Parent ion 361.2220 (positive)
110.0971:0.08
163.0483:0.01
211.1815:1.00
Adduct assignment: [M+H]+
Formulas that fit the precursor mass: C16H32ClF3N2O (-2.2 ppm), C17H27F3N4O (+2.9 ppm), C17H33N2O4P (-8.5 ppm), C17H33ClN4S (+9.1 ppm); 31 CHNOPSFCl formulas within 10 ppm
Molecular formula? C17H27F3N4O
Give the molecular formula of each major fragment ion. 211.1815 C12H23N2O+; 110.0971 C7H12N+
What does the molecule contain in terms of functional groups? amide, tertiary amine, piperidine, imidazole, trifluoromethyl
Write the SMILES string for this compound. C(C)(C)(C)C(=O)NCC1CCCN(Cc2nccn2CC(F)(F)F)C1
MS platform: Bruker timsTOF Pro 2
Energy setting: 40 eV
Collision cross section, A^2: 180.4
